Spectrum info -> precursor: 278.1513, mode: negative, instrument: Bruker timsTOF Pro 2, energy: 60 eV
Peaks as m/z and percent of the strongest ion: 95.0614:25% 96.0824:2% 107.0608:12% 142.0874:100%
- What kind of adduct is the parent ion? [M-H]-
- Neutral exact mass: 279.1583
- What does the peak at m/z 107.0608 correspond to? C6H7N2-
- Neutral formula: C14H21N3O3
- RDBE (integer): 6
- Compound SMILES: N(C(=O)Cn1nc(C)cc1C)C1(C(=O)O)CCCCC1
